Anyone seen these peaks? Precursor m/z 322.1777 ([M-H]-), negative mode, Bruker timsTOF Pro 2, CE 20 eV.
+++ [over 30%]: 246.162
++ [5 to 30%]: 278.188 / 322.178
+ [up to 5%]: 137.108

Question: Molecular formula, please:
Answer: C16H25N3O4
Question: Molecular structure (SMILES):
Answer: COC1CC(CC(=O)O)N(C(=O)c2cnn(CC(C)C)c2C)C1
Question: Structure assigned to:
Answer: 2-{4-methoxy-1-[5-methyl-1-(2-methylpropyl)-1H-pyrazole-4-carbonyl]pyrrolidin-2-yl}acetic acid
